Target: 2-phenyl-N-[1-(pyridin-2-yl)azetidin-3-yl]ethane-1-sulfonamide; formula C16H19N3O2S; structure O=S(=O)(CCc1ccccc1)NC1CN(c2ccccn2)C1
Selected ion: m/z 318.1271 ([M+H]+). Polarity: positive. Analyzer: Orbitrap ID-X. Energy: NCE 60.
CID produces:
strong (>30%): 107.0601
medium (5-30%): 94.0523 95.0601 96.0441 105.0696 119.0602 133.0759 150.1026
weak (<5%): 56.0492 79.0539 121.0759 196.0541
